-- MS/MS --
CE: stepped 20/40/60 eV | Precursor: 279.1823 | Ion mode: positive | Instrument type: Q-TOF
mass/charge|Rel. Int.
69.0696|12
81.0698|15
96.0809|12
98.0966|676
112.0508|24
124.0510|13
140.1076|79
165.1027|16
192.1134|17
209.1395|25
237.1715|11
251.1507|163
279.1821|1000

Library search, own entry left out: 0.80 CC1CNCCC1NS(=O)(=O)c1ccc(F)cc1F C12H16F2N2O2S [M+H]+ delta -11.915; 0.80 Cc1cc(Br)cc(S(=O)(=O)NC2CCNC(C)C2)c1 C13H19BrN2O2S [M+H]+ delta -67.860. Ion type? [M+H]+. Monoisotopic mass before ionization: 278.1743. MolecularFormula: C14H22N4O2. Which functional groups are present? amide; piperidine; pyrimidine. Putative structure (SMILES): C1CC(CNc2cc(OCC)ncn2)CCN1C(C)=O. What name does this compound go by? 1-(4-{[(6-ethoxypyrimidin-4-yl)amino]methyl}piperidin-1-yl)ethan-1-one.
